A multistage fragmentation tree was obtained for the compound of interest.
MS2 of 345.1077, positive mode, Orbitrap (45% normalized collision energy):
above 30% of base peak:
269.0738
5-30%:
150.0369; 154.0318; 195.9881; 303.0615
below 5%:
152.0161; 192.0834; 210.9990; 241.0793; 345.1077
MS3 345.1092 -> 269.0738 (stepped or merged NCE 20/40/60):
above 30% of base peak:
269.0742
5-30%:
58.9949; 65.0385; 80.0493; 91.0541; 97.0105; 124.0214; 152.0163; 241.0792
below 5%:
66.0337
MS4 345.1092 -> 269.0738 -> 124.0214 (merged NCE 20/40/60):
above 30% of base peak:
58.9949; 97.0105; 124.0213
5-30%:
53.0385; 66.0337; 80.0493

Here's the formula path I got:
C18H21N2OS2+ -(C3H8S)-> C15H13N2OS+
{"adduct": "[M+H]+", "formula": "C18H20N2OS2", "smiles": "CCCSc1nc2sc(C)c(C)c2c(=O)n1-c1cccc(C)c1"}
